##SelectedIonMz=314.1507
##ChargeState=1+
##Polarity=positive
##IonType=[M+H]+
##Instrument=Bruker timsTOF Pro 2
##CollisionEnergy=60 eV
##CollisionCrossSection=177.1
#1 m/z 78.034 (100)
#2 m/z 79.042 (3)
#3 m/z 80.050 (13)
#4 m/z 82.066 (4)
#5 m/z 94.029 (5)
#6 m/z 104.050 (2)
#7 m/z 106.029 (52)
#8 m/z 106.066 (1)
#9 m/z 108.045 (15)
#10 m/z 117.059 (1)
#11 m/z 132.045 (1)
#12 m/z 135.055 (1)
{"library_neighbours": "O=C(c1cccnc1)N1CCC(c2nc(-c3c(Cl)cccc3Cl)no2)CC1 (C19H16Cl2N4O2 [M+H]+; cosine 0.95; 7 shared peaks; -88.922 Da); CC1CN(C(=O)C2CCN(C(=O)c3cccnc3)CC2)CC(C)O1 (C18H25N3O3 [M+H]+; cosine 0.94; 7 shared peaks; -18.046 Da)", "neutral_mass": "313.1426", "candidate_formulas": "C17H19N3O3 (+2.5 ppm), C9H23N5O5S (+4.6 ppm), C12H19F4N3O2 (+6.7 ppm); 34 CHNOPSFCl formulas within 10 ppm", "formula": "C17H19N3O3", "fragments": "108.045 C6H6NO+; 106.029 C6H4NO+; 78.034 C5H4N+", "smiles": "COC(=O)c1cccn1C1CCN(C(=O)c2cccnc2)CC1"}
